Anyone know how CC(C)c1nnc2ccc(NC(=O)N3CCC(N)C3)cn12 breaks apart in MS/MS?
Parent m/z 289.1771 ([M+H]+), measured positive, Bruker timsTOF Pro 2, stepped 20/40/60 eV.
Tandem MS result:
strong (>30%): 134.035 203.093 [C10H11N4O+]
medium (5-30%): 79.029 [C4H3N2+] 106.040 107.024 289.178 [C14H21N6O+]
weak (<5%): 85.040 [C3H5N2O+] 87.092 [C4H11N2+]
CCS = 173.4
